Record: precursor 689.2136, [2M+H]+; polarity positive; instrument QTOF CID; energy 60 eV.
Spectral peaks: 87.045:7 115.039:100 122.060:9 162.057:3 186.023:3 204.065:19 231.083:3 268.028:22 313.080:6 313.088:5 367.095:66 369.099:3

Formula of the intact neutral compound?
C14H20N2O6S
What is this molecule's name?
methyl 3-{[5-(dimethylsulfamoyl)-2-methoxyphenyl]carbamoyl}propanoate
Suggested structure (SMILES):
COC(=O)CCC(=O)Nc1cc(S(=O)(=O)N(C)C)ccc1OC
